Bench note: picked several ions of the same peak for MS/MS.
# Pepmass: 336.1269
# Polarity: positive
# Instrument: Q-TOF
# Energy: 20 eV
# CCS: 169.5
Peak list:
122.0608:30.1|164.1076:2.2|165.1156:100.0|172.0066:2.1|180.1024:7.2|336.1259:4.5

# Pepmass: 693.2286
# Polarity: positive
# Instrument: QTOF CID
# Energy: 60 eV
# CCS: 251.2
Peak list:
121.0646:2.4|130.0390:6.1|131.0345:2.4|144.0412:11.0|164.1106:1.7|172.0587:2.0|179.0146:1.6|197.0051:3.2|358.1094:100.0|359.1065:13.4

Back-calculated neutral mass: 335.1196 from 336.1269 as [M+H]+; 335.1197 from 693.2286 as [2M+Na]+.
{"formula": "C17H21NO4S", "fragments": "from the [2M+Na]+ precursor, 358.1094 C17H21NNaO4S+; 144.0412 C7H7NNaO+; 130.0390 C7H7NaO+", "smiles": "COc1ccccc1S(=O)(=O)N(CC(C)C)c1cccc(O)c1"}
